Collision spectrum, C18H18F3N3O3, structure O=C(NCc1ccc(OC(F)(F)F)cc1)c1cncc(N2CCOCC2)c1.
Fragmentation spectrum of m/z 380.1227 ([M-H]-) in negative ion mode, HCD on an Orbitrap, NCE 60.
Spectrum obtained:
84.9902 : 100 (CF3O-), 94.0294 : 97, 163.0874 : 16 (C9H11N2O-)
